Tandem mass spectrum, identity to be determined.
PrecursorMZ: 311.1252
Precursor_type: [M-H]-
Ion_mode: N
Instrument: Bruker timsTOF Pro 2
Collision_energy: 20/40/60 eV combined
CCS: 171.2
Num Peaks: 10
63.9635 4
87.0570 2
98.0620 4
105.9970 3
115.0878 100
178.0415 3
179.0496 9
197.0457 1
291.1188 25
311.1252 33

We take [M-H]-, so the intact neutral weighs 311.1252 + 1.0073 = 312.1325 Da.
Only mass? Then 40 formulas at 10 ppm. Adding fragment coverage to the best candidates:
C10H16F4N6O +1.0 ppm, 95%
C12H22F2N2O3S +1.8 ppm, 100%
C12H25FN2O2S2 -5.4 ppm, 92%
C12H17FN6O3 -6.9 ppm, 93%
Annotation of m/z 63.9635 as O2S- requires C12H22F2N2O3S; C10H16F4N6O cannot supply it.
C12H22F2N2O3S accounts for the largest share of fragment intensity and is selected (+1.8 ppm, RDBE 2).
Can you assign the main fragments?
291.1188 C12H20FN2O3S-, loss of hydrogen fluoride (FH)
179.0496 C5H11N2O3S-, loss of C7H10F2
115.0878 C5H11N2O-, loss of C7H10F2O2S
98.0620 C5H8NO-, loss of C7H13F2NO2S
63.9635 O2S-, loss of C12H21F2N2O
Fragment-to-structure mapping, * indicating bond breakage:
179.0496 *S(=O)(=O)NC(C)C(=O)NCC
115.0878 *NC(C)C(=O)NCC
98.0620 *C(C)C(=O)NCC
Compound: CCNC(=O)C(C)NS(=O)(=O)CC1CCCCC1(F)F; Formula: C12H22F2N2O3S
